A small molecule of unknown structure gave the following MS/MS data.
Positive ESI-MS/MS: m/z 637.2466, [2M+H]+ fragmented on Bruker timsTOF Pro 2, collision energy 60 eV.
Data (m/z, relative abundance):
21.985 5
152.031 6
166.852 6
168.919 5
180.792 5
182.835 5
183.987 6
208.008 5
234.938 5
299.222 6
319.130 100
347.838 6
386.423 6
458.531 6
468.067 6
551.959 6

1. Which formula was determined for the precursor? C28H35F6N4O6+
2. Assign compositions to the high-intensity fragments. 152.031 C5H5F3NO+
3. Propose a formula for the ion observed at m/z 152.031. C5H5F3NO+
4. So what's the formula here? C14H17F3N2O3
5. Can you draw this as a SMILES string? OCC1(C(F)(F)F)CCN(C(=O)c2c[nH]c(=O)cc2C)CC1
